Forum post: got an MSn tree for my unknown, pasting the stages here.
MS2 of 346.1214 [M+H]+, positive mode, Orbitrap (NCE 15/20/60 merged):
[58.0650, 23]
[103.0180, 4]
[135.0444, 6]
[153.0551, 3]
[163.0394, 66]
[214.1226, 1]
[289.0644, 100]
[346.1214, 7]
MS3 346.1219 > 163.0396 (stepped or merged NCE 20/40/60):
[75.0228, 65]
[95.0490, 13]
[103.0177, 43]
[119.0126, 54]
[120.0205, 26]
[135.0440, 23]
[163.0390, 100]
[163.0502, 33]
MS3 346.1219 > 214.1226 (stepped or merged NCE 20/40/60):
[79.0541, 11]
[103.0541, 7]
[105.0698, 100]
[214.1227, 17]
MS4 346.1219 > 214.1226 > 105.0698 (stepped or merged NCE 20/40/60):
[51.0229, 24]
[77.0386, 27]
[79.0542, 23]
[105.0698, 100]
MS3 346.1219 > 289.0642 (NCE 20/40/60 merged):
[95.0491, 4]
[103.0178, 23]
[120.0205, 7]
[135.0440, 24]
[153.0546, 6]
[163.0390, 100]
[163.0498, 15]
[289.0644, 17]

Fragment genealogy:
C17H20N3O3S+ -(C8H13N3S)-> C9H7O3+
C17H20N3O3S+ -(C3H7N)-> C14H13N2O3S+
Empirical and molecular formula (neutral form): C17H19N3O3S. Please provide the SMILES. CCN1CCc2nc(NC(=O)c3ccc(C(=O)OC)cc3)sc2C1. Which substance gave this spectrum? METHYL 4-({5-ETHYL-4H,5H,6H,7H-[1,3]THIAZOLO[5,4-C]PYRIDIN-2-YL}CARBAMOYL)BENZOATE.
